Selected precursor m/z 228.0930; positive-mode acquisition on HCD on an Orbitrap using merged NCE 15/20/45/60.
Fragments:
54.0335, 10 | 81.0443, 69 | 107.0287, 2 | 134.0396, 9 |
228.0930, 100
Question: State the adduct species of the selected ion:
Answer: [M+H]+
Question: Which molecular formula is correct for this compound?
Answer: C13H10FN3
Question: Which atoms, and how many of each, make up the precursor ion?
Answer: C13H11FN3+
Question: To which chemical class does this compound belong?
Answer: Benzene and substituted derivatives / Benzonitriles
Question: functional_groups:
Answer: nitrile, benzene ring, imidazole, aryl fluoride
Question: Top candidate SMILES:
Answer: Fc1cc(C#N)ccc1C1CCc2cncn21
Question: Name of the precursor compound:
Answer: osilodrostat
